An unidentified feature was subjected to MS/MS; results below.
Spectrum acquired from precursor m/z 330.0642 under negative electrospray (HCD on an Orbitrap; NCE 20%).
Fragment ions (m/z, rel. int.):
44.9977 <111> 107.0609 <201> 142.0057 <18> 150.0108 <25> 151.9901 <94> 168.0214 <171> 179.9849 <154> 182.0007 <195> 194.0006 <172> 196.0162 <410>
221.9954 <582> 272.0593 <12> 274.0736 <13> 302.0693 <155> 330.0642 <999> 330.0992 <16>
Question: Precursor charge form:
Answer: [M-H]-
Question: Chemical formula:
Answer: C16H14ClN3O3
Question: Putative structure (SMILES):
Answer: Cc1ccncc1NC(=O)CN1C(=O)COc2ccc(Cl)cc21
Question: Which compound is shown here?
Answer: 2-(6-chloro-3-oxo-2,3-dihydro-4H-1,4-benzoxazin-4-yl)-N-(4-methylpyridin-3-yl)acetamide
